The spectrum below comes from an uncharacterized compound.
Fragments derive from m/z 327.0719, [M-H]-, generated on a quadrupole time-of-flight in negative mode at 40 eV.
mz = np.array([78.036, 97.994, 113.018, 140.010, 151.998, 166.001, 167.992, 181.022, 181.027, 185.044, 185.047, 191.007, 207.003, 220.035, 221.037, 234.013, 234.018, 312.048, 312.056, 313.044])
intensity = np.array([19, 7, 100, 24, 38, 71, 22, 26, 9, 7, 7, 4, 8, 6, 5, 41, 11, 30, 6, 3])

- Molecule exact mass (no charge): 328.0794
- Parent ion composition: C16H12FN4OS-
- Determine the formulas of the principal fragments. 312.048 C15H9FN4OS-; 220.035 C10H7FN3S-; 191.007 C9H4FN2S-; 167.992 C7H3FNOS-; 151.998 C7H3FNS-; 113.018 C4H5N2S-; 97.994 C3H2N2S-
- Suggest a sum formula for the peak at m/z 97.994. C3H2N2S-
- Neutral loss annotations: CH3 (a methyl radical) to 312.048
- Chemical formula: C16H13FN4OS
- What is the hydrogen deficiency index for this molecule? 12
- Substructures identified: amide, benzene ring, pyridine, imidazole, aryl fluoride
- Name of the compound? N-{5-fluoro-2-[(1-methyl-1H-imidazol-2-yl)sulfanyl]phenyl}pyridine-3-carboxamide
- Tentative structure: Cn1ccnc1Sc1ccc(F)cc1NC(=O)c1cccnc1
